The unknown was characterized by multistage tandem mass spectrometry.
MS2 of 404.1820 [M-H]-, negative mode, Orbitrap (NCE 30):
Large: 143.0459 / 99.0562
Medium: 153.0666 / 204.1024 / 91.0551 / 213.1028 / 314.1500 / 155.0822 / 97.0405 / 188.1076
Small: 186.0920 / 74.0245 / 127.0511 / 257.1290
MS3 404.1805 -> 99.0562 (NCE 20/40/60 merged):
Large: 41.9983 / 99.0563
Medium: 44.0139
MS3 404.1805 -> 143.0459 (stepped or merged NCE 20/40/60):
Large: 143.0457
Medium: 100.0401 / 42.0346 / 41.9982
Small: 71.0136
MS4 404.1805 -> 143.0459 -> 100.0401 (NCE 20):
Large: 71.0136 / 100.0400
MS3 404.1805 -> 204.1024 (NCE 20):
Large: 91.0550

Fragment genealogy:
C20H26N3O6- -(C16H19NO5)-> C4H7N2O-
C20H26N3O6- -(C15H19NO3)-> C5H7N2O3- -(CHNO)-> C4H6NO2-
C20H26N3O6- -(C8H12N2O4)-> C12H14NO2-
FORMULA: C20H27N3O6
SMILES: c1cccc(CCC(NC(C)C(=O)N2C(=O)N(C)CC2C(=O)O)C(=O)OCC)c1
NAME: imidapril
